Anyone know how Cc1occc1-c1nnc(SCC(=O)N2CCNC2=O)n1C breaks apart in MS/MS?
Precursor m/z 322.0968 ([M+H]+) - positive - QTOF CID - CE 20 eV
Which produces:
322.0976:1.000 "C13H16N5O3S+";238.0455:0.035;236.0494:0.837 "C10H10N3O2S+";196.0548:0.274 "C8H10N3OS+";163.0508:0.041;127.0510:0.977 "C5H7N2O2+"
Ion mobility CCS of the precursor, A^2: 173.0
